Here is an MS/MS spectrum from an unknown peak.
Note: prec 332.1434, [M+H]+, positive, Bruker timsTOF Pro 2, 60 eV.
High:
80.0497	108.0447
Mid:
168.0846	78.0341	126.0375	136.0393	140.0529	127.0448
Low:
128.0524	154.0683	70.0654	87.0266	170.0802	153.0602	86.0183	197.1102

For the [M+H]+ case the neutral comes to 332.1434 - 1.0073 = 331.1361 Da.
Of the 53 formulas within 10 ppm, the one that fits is C17H21N3O2S (+2.0 ppm, RDBE 9).
Main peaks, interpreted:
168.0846 C9H14NS+, loss of C8H8N2O2
126.0375 C6H8NS+, loss of C11H14N2O2
108.0447 C6H6NO+, loss of C11H16N2OS
80.0497 C5H6N+, loss of C12H16N2O2S
78.0341 C5H4N+, loss of C12H18N2O2S
The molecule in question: 1-{2-[3-(4,5-dimethyl-1,3-thiazol-2-yl)piperidin-1-yl]-2-oxoethyl}-1,2-dihydropyridin-2-one (C17H21N3O2S), SMILES Cc1nc(C2CCCN(C(=O)Cn3ccccc3=O)C2)sc1C.
